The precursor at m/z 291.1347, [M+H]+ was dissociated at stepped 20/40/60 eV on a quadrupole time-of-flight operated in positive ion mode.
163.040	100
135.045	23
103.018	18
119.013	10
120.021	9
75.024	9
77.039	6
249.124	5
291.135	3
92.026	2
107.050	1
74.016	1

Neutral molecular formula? C15H18N2O4
Calculated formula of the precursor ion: C15H19N2O4+
Which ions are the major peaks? 249.124 C13H17N2O3+, 163.040 C9H7O3+, 135.045 C8H7O2+, 120.021 C7H4O2+, 119.013 C7H3O2+, 103.018 C7H3O+, 77.039 C6H5+, 75.024 C6H3+
Which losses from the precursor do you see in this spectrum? C2H2O (ketene) to 249.124
Predicted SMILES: COC(=O)c1ccc(C(=O)N2CCN(C(C)=O)CC2)cc1
